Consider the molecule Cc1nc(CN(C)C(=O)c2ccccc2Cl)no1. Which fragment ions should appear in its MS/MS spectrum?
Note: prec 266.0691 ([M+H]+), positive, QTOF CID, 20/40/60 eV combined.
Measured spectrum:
INTENSE, 30-100%	138.9954 [C7H4ClO+],110.9999 [C6H4Cl+]
MODERATE, 5-30%	75.0233 [C6H3+]
FAINT, 0-5%	74.0157 [C6H2+]
Collision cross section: 153.9
